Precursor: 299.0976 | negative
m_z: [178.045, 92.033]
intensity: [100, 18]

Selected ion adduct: [M-H]-
Candidate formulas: C9H15F3N4O4 (+1.1 ppm), C11H19ClF2N2O3 (-1.2 ppm), C15H16N4OS (+1.3 ppm), C13H18FN2O3P (+3.2 ppm), C9H18F2N4O3S (-6.3 ppm); 41 CHNOPSFCl formulas within 10 ppm
Give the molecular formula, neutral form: C15H16N4OS
Which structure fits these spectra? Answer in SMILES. CCc1nc(NCc2cccc(CO)n2)c2ccsc2n1
Best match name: {6-[({2-ethylthieno[2,3-d]pyrimidin-4-yl}amino)methyl]pyridin-2-yl}methanol
Instrument: Bruker timsTOF Pro 2
Which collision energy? 40 eV
Collision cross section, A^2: 185.6
